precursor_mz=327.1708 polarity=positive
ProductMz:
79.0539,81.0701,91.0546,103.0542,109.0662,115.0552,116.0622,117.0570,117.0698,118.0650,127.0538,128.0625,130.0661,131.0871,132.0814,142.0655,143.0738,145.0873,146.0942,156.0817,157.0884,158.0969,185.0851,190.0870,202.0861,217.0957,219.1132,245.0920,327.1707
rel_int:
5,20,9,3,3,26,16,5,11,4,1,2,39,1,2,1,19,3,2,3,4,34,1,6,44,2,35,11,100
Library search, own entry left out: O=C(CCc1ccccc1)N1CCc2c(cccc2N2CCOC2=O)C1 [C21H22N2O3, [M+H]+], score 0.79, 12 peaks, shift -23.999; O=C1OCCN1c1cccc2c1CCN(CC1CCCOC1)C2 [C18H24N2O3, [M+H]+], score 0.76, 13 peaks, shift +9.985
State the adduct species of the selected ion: [M+H]+
State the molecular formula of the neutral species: C19H22N2O3
Which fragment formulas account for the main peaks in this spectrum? 219.1132 C12H15N2O2+, 202.0861 C12H12NO2+, 158.0969 C11H12N+, 130.0661 C9H8N+, 115.0552 C9H7+
For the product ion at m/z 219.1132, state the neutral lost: C7H8O
Notes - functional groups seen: amide, carbamate, benzene ring
Candidate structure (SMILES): O=C(C1CC=CCC1)N1CCc2c(cccc2N2CCOC2=O)C1
MS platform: Bruker timsTOF Pro 2
Energy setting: 20/40/60 eV combined
Collision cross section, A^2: 177.2
